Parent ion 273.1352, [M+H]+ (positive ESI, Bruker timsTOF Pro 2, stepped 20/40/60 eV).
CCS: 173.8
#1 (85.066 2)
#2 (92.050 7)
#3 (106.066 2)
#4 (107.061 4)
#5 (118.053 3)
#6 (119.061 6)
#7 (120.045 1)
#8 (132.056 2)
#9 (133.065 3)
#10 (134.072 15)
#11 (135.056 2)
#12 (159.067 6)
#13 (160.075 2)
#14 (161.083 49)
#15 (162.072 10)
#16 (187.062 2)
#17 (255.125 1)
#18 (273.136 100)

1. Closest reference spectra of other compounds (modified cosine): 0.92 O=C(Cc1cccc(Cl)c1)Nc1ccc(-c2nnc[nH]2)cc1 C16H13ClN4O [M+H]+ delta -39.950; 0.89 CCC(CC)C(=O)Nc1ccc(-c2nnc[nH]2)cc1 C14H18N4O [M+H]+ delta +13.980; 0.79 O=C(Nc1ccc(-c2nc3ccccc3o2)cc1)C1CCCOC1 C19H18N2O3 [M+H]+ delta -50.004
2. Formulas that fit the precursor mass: C11H17FN4O3 (-2.0 ppm), C14H16N4O2 (+2.2 ppm), C10H21FO7 (+2.9 ppm), C11H22F2O3S (+7.9 ppm); 19 CHNOPSFCl formulas within 10 ppm
3. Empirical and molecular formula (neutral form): C14H16N4O2
4. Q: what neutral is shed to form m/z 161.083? C6H8O2
5. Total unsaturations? 9
6. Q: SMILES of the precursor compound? O=C(Nc1ccc(-c2nnc[nH]2)cc1)C1CCOCC1
